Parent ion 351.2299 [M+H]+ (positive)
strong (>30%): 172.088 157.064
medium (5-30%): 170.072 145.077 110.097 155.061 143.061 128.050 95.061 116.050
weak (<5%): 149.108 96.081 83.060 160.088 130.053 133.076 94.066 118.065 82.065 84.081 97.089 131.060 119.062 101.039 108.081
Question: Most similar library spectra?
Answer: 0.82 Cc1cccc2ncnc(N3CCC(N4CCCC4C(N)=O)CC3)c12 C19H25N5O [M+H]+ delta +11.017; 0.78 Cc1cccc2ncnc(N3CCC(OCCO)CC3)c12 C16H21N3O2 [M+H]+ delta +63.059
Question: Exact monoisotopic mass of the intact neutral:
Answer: 350.2219
Question: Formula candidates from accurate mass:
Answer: C17H35FN2S2 (+0.2 ppm), C17H35O5P (+1.2 ppm), C20H26N6 (+2.1 ppm), C14H31ClN6O2 (+8.3 ppm), C21H31FO3 (-8.9 ppm); 26 CHNOPSFCl formulas within 10 ppm
Question: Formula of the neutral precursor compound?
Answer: C20H26N6
Question: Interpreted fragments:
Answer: 172.088 C10H10N3+; 170.072 C10H8N3+; 157.064 C9H7N3+
Question: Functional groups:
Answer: tertiary amine; benzene ring; piperidine; pyrazole; pyrimidine
Question: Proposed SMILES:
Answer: Cc1cccc2ncnc(NCC3CCCN(C)C3c3ccnn3C)c12
Question: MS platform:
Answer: Bruker timsTOF Pro 2
Question: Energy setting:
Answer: 60 eV
Question: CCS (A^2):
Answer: 180.4
